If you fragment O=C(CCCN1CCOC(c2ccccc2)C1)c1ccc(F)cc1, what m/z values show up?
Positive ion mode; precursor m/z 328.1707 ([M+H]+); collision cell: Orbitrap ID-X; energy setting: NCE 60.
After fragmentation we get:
123.0237(100) | 136.0390(10) | 165.0709(21)
